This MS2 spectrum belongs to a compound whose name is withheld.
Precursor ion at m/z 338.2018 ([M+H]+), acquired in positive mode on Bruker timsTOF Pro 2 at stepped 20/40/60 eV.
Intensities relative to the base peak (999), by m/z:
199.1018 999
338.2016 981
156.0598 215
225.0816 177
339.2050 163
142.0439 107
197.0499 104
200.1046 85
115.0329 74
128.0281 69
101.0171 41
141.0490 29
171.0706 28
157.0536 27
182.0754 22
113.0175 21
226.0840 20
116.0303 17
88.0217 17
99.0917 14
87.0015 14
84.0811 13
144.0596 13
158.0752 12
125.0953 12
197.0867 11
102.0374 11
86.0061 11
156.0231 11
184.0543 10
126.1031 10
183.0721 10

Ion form [M+H]+; neutral M computed as 338.2018 - 1.0073 = 337.1945.
Only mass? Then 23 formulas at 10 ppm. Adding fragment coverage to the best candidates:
C14H32N3O2PS -2.3 ppm, 82%
C16H27N5OS +2.6 ppm, 89%
C14H29FN3O3P +4.4 ppm, 89%
C13H25F2N5O3 +5.9 ppm, 88%
Both C16H27N5OS and C14H29FN3O3P account for the product ions equally. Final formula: C16H27N5OS (+2.6 ppm, RDBE 6).
With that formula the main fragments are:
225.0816 C9H13N4OS+, loss of C7H15N
199.1018 C8H15N4S+, loss of C8H13NO
197.0499 C7H9N4OS+, loss of C9H19N
156.0598 C6H10N3S+, loss of C10H18N2O
142.0439 C5H8N3S+, loss of C11H20N2O
128.0281 C4H6N3S+, loss of C12H22N2O
101.0171 C3H5N2S+, loss of C13H23N3O
Which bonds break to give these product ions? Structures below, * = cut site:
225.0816 *C(=O)N1CCCN(c2nc(C)ns2)CC1
199.1018 *N1CCCN(c2nc(C)ns2)CC1
101.0171 *c1nc(C)ns1
These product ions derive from c1(N2CCCN(C(=O)NCC3(C)CCCC3)CC2)nc(C)ns1, molecular formula C16H27N5OS.
